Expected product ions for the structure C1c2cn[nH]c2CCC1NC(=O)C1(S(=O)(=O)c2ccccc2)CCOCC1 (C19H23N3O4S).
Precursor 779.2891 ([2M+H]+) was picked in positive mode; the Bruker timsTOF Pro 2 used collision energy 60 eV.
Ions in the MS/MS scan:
#m/z  height  annotation
121.0767  38  C7H9N2+
151.1126  5
218.1296  100  C12H16N3O+
248.1392  49  C13H18N3O2+
